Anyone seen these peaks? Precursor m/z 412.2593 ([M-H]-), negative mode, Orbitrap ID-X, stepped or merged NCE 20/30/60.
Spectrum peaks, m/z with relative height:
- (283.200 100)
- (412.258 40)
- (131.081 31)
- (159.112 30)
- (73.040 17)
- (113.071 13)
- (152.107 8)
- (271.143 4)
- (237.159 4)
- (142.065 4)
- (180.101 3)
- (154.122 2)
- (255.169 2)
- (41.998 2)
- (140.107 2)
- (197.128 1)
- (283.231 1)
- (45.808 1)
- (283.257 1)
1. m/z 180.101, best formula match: C10H14NO2-
2. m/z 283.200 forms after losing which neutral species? C9H7N
3. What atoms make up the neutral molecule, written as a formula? C24H35N3O3
4. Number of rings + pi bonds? 9
5. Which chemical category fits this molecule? Organic acids and derivatives > Carboxylic acids and derivatives > Amino acids, peptides, and analogues
6. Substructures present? amide, benzene ring, indole
7. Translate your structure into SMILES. CCOCCCNC(=O)C(Cc1c[nH]c2ccccc12)NC(=O)C1CCC(C)CC1
8. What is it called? N-(3-ETHOXYPROPYL)-3-(1H-INDOL-3-YL)-2-[(4-METHYLCYCLOHEXYL)FORMAMIDO]PROPANAMIDE
